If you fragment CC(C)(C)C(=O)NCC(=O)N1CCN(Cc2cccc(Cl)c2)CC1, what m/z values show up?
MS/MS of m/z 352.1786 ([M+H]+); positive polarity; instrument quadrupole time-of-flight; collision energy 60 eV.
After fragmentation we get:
85.0760:9 89.0387:5 98.9998:3 125.0156:100
Ion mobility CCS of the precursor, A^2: 180.0
